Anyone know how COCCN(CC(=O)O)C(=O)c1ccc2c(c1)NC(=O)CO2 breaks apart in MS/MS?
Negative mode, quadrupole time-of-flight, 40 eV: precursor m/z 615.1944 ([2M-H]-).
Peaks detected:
LARGE [>30%] | 307.094 [C14H15N2O6-], 231.078 [C12H11N2O3-]
MEDIUM [5-30%] | 203.082 [C11H11N2O2-], 261.088 [C13H13N2O4-]
SMALL [<5%] | 206.046 [C10H8NO4-], 263.103 [C13H15N2O4-], 221.093 [C11H13N2O3-]
CCS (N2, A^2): 235.7
